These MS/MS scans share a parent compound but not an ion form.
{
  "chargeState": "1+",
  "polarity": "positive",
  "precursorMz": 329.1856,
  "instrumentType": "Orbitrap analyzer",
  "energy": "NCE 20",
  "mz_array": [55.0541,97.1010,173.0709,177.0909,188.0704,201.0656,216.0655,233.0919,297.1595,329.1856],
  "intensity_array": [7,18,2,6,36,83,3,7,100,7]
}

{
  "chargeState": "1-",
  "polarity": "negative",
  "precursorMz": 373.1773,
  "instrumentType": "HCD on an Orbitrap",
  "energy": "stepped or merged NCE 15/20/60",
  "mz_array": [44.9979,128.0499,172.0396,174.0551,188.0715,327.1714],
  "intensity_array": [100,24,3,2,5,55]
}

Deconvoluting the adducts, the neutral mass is 328.1783 from 329.1856 as [M+H]+; 328.1791 from 373.1773 as [M+HCOO]-.
- Which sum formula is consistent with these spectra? C19H24N2O3
- Formula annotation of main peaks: from the [M+H]+ precursor, 297.1595 C18H21N2O2+; 201.0656 C11H9N2O2+; 188.0704 C11H10NO2+; 97.1010 C7H13+; 55.0541 C4H7+
- What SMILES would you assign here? COC(=O)c1cn(CC(=O)NC2CCCCCC2)c2ccccc12
